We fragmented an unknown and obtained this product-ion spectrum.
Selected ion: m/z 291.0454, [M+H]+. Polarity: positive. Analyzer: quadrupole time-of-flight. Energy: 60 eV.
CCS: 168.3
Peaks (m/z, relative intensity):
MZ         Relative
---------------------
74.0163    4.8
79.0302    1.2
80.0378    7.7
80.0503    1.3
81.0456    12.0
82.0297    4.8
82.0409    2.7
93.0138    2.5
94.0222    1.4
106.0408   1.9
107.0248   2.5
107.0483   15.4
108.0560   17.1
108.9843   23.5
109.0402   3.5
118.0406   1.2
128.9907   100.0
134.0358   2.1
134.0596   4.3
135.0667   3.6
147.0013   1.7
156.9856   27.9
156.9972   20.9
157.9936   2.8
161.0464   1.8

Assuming [M+H]+, what neutral mass results? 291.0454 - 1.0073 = 290.0381 Da.
Mass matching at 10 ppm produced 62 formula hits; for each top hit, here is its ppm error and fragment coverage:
C10H9ClF2N4O2 -0.3 ppm, 100%
C9H9F2N4O3P +0.3 ppm, 100%
C11H7FN6OS -1.7 ppm, 100%
C13H8ClFN4O +3.6 ppm, 100%
Equal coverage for C13H8ClFN4O and C10H9ClF2N4O2 in the MS/MS; the formula we report is C13H8ClFN4O (+3.6 ppm, RDBE 11).
Explaining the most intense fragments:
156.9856 C7H3ClFO+, loss of C6H6N4
135.0667 C6H7N4+, loss of C7H2ClFO
128.9907 C6H3ClF+, loss of C7H6N4O
108.9843 C6H2Cl+, loss of C7H7FN4O
It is 3-chloro-4-fluoro-N-{[1,2,4]triazolo[4,3-a]pyridin-6-yl}benzamide, C13H8ClFN4O; SMILES string O=C(Nc1ccc2nncn2c1)c1ccc(F)c(Cl)c1.
